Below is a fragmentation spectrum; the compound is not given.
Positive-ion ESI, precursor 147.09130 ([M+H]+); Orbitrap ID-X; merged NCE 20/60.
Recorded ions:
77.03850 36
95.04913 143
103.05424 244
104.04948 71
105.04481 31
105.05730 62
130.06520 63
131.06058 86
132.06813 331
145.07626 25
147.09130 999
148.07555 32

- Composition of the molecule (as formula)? C9H10N2
- Assigned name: 5-Amino-2-methylindole
- Output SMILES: Cc1cc2cc(N)ccc2[nH]1
